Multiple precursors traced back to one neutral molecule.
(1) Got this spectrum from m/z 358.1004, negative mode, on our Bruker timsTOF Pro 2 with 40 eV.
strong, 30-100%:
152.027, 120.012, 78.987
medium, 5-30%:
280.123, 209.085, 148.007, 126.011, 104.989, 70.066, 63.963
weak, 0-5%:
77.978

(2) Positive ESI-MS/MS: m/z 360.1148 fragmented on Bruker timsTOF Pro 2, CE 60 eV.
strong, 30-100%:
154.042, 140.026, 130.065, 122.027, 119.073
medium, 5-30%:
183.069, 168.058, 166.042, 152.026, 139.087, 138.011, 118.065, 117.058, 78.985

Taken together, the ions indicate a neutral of 359.1077 from 358.1004 as [M-H]-; 359.1075 from 360.1148 as [M+H]+.
FORMULA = C15H22ClN3O3S
FRAGMENTS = from the [M-H]- precursor, 209.085 C11H14ClN2-, 152.027 C8H7ClN-, 126.011 C6H5ClN-, 120.012 C3H6NO2S-, 78.987 CH3O2S-
SMILES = c1(N2CCCN(C(=O)C(C)NS(C)(=O)=O)CC2)ccccc1Cl
